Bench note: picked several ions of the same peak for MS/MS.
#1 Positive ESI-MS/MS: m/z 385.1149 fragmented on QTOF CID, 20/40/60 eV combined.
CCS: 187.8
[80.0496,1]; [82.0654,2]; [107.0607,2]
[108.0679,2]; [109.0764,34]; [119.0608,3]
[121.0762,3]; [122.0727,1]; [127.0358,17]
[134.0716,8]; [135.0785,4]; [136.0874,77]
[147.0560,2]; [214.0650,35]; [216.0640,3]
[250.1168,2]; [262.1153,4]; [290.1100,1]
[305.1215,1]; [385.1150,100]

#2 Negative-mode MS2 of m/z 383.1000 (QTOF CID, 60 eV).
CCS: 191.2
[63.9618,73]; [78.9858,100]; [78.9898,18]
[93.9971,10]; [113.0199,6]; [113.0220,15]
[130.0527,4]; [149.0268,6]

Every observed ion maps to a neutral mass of 384.1076 from 385.1149 as [M+H]+, 384.1073 from 383.1000 as [M-H]-.
formula	C16H18F2N4O3S
fragments	from the [M+H]+ precursor, 262.1153 C14H14F2N3+; 136.0874 C7H10N3+; 134.0716 C7H8N3+; 127.0358 C7H5F2+; 109.0764 C6H9N2+
smiles	Cn1ncc2c1CCN(S(C)(=O)=O)C2C(=O)NCc1cccc(F)c1F
